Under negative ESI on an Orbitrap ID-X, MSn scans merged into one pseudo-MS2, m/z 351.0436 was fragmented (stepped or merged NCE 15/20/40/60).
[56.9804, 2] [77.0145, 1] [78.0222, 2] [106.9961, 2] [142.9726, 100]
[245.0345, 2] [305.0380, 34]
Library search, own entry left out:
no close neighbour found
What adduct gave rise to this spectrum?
[M+HCOO]-
So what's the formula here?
C12H11ClN6S
For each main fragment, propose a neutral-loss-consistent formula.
305.0380 C12H10ClN6S-, 142.9726 C6H4ClS-
Annotated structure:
Clc1ccc(SCCNc2ccc3nnnn3n2)cc1
